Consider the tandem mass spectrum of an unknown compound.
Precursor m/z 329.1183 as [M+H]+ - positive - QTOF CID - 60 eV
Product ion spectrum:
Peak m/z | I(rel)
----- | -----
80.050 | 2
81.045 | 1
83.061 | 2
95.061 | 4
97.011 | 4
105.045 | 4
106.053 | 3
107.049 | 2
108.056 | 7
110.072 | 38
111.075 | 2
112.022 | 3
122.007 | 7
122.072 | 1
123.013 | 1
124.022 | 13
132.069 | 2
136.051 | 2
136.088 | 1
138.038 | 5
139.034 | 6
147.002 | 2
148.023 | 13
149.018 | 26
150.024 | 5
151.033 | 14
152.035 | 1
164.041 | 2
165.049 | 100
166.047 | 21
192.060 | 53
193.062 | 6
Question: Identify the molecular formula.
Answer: C15H16N6OS
Question: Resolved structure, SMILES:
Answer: Cc1csc2c(NC3CCN(c4cnn(C)c4)C3=O)ncnc12
